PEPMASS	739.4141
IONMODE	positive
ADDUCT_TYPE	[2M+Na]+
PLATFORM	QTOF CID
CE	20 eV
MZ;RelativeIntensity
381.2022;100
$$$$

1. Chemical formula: C18H26N6O2
2. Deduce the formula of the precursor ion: C36H52N12NaO4+
